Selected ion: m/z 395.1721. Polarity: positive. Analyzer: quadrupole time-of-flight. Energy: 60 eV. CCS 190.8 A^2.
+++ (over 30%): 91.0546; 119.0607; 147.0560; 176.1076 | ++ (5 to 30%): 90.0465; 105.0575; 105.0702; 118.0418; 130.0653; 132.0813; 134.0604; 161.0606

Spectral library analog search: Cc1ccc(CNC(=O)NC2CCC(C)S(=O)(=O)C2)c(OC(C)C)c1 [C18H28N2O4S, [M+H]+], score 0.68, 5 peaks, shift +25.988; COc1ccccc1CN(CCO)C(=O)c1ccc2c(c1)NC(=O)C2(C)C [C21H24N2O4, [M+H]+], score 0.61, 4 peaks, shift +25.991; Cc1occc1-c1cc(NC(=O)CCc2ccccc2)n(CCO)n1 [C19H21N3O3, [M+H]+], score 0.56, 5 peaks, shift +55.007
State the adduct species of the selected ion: [M+H]+
Formulas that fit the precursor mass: C13H24ClFN8O3 (+1.1 ppm), C21H22N4O4 (+1.8 ppm), C20H33Cl2FS (-4.0 ppm), C11H26N10O2S2 (-8.5 ppm); 121 CHNOPSFCl formulas within 10 ppm
Determine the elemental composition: C21H22N4O4
Unsaturation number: 13
Tentative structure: O=C(Cn1c(=O)[nH]c2ccccc21)NCc1ccc(C(=O)N2CCOCC2)cc1
